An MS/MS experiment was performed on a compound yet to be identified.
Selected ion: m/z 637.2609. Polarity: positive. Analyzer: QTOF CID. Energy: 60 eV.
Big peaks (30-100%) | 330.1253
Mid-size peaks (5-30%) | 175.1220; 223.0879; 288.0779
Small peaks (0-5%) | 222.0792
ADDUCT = [2M+Na]+
NEUTRAL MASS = 307.1354
PRECURSOR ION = C30H42N6NaO4S2+
FRAGMENTS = 288.0779 C12H15N3NaO2S+; 223.0879 C9H16N2NaOS+
FORMULA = C15H21N3O2S
GROUPS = sulfone, pyridine, imidazole
SMILES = CC(C)c1cnc(S(=O)(=O)Cc2ccccn2)n1C(C)C
